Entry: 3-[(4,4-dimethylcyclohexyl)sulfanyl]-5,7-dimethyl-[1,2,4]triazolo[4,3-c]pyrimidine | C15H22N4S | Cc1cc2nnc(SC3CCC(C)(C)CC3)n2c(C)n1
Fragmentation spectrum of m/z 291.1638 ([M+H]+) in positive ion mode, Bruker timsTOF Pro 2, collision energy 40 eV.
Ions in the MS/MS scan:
+, 0-5%	154.0444, 82.0530, 107.0608
++, 5-30%	123.0799, 148.0752 [C7H8N4+], 140.0288, 149.0826 [C7H9N4+], 97.0767
+++, 30-100%	181.0549 [C7H9N4S+]
